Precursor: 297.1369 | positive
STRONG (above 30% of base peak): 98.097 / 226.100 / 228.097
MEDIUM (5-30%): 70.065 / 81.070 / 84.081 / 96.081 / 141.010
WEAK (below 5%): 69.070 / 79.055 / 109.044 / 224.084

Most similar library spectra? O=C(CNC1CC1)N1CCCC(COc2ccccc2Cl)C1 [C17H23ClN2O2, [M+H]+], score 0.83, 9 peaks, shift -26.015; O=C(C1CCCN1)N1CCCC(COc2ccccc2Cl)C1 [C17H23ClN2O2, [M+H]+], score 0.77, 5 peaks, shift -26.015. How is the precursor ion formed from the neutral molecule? [M+H]+. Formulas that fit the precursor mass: C15H21ClN2O2 (+1.6 ppm), C14H26Cl2O2 (-4.6 ppm), C12H25ClN2O2S (-9.8 ppm); 31 CHNOPSFCl formulas within 10 ppm. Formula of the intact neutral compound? C15H21ClN2O2. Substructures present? amide, primary amine, benzene ring, piperidine, aryl chloride. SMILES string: CC(N)C(=O)N1CCCC(COc2ccccc2Cl)C1. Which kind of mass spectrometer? Bruker timsTOF Pro 2. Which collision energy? 40 eV. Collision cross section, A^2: 164.6.
